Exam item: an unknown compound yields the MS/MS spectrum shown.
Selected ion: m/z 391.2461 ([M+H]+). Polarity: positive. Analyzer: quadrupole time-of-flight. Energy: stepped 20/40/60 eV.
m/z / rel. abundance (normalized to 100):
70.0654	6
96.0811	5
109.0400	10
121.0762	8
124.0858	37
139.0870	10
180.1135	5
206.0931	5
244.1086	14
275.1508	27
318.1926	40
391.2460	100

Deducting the [M+H]+ adduct from the precursor gives 391.2461 - 1.0073 = 390.2388 Da.
Even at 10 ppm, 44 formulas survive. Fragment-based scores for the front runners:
C19H30N6O3 +2.3 ppm, 100%
C17H32F2N6S +2.8 ppm, 100%
C14H31ClN10O +4.5 ppm, 100%
C14H28F2N10O -7.0 ppm, 100%
Fragment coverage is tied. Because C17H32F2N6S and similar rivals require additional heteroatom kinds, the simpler C19H30N6O3 is chosen (+2.3 ppm; RDBE 8).
The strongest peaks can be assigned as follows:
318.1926 C16H24N5O2+, loss of C3H7NO
275.1508 C14H19N4O2+, loss of C5H12N2O
244.1086 C13H14N3O2+, loss of C6H17N3O
180.1135 C9H14N3O+, loss of C10H17N3O2
139.0870 C7H11N2O+, loss of C12H20N4O2
124.0858 C6H10N3+, loss of C13H21N3O3
121.0762 C7H9N2+, loss of C12H22N4O3
109.0400 C5H5N2O+, loss of C14H26N4O2
70.0654 C4H8N+, loss of C15H23N5O3; pyrrolinium (proline/pyrrolidine immonium)
Interpreted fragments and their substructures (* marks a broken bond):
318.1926 *CN1CCC(NC(=O)C2CC(=O)N(C)C2c2ccnn2C)CC1
180.1135 *C1CC(=O)N(C)C1c1ccnn1C
124.0858 *C(c1ccnn1C)N(*)C
Formula C19H30N6O3 - structure CN(C)C(=O)CN1CCC(NC(=O)C2CC(=O)N(C)C2c2ccnn2C)CC1.
